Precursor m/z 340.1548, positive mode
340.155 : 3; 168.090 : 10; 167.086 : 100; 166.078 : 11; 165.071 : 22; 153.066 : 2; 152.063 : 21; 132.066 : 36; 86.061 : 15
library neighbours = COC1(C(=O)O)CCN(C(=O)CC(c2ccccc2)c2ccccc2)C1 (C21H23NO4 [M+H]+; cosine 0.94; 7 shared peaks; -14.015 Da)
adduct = [M+H]+
formula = C20H21NO4
precursor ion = C20H22NO4+
fragments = 167.086 C13H11+; 165.071 C13H9+; 132.066 C5H10NO3+; 86.061 C4H8NO+
smiles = c1cccc(C(CC(=O)N2CCOCC2C(=O)O)c2ccccc2)c1
instrument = Bruker timsTOF Pro 2
collision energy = 20/40/60 eV combined
ccs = 179.5
